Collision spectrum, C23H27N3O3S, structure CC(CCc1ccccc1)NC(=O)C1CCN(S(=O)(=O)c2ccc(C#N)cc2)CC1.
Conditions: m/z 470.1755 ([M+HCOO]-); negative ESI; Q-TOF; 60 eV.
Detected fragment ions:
- Large [> 30 %]: 102.0345 [C7H4N-] / 118.0303 / 165.9965 [C7H4NO2S-]
- Medium [5–30 %]: 116.0508 / 117.0460 / 143.0614 / 185.1084 / 230.1529
- Small [≤ 5 %]: 181.0078 [C7H5N2O2S-] / 183.0934 / 190.1240 [C12H16NO-] / 249.0705 [C12H13N2O2S-] / 259.1814 [C16H23N2O-]
CCS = 209.6
